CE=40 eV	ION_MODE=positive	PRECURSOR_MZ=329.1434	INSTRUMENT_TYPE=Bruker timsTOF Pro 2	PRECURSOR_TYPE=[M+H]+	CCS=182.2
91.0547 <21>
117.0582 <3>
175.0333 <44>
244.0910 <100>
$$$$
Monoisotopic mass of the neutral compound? 328.1358. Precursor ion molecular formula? C17H21N4OS+. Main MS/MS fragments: 244.0910 C13H14N3S+; 175.0333 C9H7N2S+; 91.0547 C7H7+. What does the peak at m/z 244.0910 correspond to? C13H14N3S+. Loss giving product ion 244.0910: C4H7NO. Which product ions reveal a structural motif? 91.0547 = benzyl/tropylium. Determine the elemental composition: C17H20N4OS. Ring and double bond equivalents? 10. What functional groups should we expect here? amide; benzene ring; pyrrolidine. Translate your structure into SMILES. O=C(NC1CC1)C1CCCN1c1nnc(Cc2ccccc2)s1.
